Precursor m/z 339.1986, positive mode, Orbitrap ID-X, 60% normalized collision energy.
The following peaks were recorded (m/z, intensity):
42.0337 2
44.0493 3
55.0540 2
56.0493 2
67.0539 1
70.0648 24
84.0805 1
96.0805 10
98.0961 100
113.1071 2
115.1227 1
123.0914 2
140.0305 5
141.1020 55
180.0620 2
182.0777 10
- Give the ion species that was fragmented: [M+H]+
- Formula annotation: C17H24F2N4O
- What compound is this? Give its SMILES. CN1CCCC1CNC(=O)NC1CCN(c2ccc(F)cc2F)C1
